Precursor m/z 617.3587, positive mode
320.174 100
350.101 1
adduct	[2M+Na]+
formula	C18H23N3O
instrument	Bruker timsTOF Pro 2
collision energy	stepped 20/40/60 eV
ccs	242.0
